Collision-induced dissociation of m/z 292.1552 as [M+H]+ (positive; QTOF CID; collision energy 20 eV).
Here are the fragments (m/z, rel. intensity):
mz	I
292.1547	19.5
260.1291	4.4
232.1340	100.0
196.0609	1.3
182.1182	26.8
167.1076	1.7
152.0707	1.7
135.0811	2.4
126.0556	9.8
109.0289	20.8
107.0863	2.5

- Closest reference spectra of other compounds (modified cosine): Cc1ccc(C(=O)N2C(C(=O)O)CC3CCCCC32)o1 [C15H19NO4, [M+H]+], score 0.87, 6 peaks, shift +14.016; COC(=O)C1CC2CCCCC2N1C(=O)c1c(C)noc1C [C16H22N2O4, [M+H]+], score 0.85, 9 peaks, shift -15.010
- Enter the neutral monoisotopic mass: 291.1471
- From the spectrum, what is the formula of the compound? C16H21NO4
- What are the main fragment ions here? 260.1291 C15H18NO3+; 232.1340 C14H18NO2+; 182.1182 C10H16NO2+; 126.0556 C6H8NO2+; 109.0289 C6H5O2+
- Connectivity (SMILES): COC(=O)C1CC2CCCCC2N1C(=O)c1occc1C
